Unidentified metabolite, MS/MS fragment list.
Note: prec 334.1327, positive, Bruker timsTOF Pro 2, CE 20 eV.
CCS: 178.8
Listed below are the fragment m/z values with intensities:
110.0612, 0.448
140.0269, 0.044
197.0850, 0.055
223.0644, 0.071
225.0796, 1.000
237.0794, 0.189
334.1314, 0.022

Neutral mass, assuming [M+H]+: 334.1327 - 1.0073 = 333.1254 Da.
Against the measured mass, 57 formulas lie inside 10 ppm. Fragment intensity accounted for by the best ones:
C10H20ClN9S +1.0 ppm, 100%
C15H19N5O2S -1.6 ppm, 100%
C17H20ClN3O2 +3.1 ppm, 100%
Explained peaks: C17H20ClN3O2 ties C10H20ClN9S. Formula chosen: C17H20ClN3O2 (+3.1 ppm, RDBE 9).
Going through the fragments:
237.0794 C12H14ClN2O+, loss of C5H7NO
225.0796 C11H14ClN2O+, loss of C6H7NO
223.0644 C11H12ClN2O+, loss of C6H9NO
197.0850 C10H14ClN2+, loss of C7H7NO2
140.0269 C7H7ClN+, loss of C10H14N2O2
110.0612 C6H8NO+, loss of C11H13ClN2O
Bond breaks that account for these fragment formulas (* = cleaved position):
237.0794 *CN(C)C1CCN(c2ccccc2Cl)C1=O
225.0796 *N(C)C1CCN(c2ccccc2Cl)C1=O
223.0644 *N(C)C1CCN(c2ccccc2Cl)C1=O
140.0269 *CN(*)c1ccccc1Cl
Pretty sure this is Cc1noc(C)c1CN(C)C1CCN(c2ccccc2Cl)C1=O - formula checks out as C17H20ClN3O2.
